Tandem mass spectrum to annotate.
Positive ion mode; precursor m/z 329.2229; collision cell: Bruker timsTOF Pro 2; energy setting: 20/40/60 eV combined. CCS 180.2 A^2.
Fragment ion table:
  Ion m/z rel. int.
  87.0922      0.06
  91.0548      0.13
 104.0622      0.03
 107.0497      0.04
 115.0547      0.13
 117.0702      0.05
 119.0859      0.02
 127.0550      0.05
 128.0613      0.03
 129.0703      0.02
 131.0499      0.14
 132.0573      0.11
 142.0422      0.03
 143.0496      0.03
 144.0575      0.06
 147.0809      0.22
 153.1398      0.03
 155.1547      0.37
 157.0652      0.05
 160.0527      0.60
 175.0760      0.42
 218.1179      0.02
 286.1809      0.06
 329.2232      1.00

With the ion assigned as [M+H]+, the free molecule has mass 329.2229 - 1.0073 = 328.2156.
19 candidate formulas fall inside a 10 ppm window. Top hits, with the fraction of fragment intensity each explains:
C13H28N8S -0.4 ppm, 66%
C15H31F3N2S -1.2 ppm, 56%
C20H28N2O2 +1.7 ppm, 99%
C15H29ClN6 +4.3 ppm, 52%
On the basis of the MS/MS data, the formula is C20H28N2O2 (+1.7 ppm; 8 rings and double bonds).
Product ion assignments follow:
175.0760 C11H11O2+, loss of C9H18N2
160.0527 C10H8O2+, loss of C10H21N2
155.1547 C9H19N2+, loss of C11H10O2
147.0809 C10H11O+, loss of C10H18N2O
131.0499 C9H7O+, loss of C11H22N2O
115.0547 C9H7+, loss of C11H22N2O2
91.0548 C7H7+, loss of C13H22N2O2; benzyl/tropylium
Interpreted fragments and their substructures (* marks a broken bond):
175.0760 *C(=O)C1CC1c1ccccc1OC
160.0527 *Oc1ccccc1C1CC1C(*)=O
155.1547 *N1CCN(C2CCCC2)CC1
147.0809 *C1CC1c1ccccc1OC
The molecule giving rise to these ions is COc1ccccc1C1CC1C(=O)N1CCN(C2CCCC2)CC1 (C20H28N2O2).
